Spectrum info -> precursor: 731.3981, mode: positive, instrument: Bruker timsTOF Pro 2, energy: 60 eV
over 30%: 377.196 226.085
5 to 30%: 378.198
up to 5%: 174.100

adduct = [2M+Na]+
formula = C20H26N4O2
fragments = 377.196 C20H26N4NaO2+; 226.085 C12H13NNaO2+; 174.100 C8H13N3Na+
groups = amide, benzene ring, pyrrolidine, imidazole
smiles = CC(=O)N(CCc1ccccc1)CC(=O)N1CCC(c2nccn2C)C1
